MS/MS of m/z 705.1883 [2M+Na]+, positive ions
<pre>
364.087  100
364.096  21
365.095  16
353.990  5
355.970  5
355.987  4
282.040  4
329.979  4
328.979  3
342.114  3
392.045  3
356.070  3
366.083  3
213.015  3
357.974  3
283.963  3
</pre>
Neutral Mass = 341.1010
Formula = C15H17F2N3O2S
Groups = aniline nitrogen; sulfonamide; benzene ring; imidazole; aryl fluoride
Smiles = CC1CCCc2nc(S(=O)(=O)N(C)c3ccc(F)c(F)c3)cn21
Instrument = Bruker timsTOF Pro 2
Collision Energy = 40 eV
Ccs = 243.3
